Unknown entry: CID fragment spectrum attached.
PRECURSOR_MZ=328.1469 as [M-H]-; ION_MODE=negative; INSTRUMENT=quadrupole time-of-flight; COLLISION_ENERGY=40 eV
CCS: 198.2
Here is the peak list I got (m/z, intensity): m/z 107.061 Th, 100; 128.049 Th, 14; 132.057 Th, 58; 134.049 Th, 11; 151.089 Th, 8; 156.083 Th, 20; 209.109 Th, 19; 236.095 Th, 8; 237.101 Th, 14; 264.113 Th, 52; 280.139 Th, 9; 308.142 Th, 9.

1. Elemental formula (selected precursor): C18H19FN3O2-
2. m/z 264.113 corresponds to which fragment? C16H14N3O-
3. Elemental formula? C18H20FN3O2
4. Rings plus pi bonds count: 10
5. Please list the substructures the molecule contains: amide; benzene ring; pyrazole; aryl fluoride
6. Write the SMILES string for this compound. C1c2c(C(=O)N3CCc4cccc(F)c4C3)n[nH]c2C(C)OC1C
